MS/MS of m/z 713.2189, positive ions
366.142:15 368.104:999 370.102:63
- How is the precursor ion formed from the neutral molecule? [2M+Na]+
- Suggest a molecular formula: C16H21ClFNO4
- Rings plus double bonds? 6
- Instrument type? Bruker timsTOF Pro 2
- CE: 20 eV
- CCS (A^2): 266.6
